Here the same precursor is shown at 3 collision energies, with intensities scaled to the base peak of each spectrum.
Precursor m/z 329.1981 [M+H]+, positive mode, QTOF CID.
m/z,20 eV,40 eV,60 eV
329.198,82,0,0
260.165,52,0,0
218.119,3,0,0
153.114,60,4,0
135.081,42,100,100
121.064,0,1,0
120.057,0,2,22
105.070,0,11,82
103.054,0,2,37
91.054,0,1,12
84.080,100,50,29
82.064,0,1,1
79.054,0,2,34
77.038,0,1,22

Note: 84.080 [C5H10N+] is the top peak at low CE, replaced by 135.081 [C9H11O+] once the energy is high.
1. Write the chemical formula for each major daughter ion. 260.165 C16H22NO2+, 153.114 C7H13N4+, 135.081 C9H11O+, 120.057 C6H6N3+, 105.070 C8H9+, 103.054 C8H7+, 91.054 C7H7+, 84.080 C5H10N+
2. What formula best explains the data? C18H24N4O2
3. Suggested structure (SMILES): COc1ccc(C(C)CC(=O)N2CCC(n3ccnn3)CC2)cc1
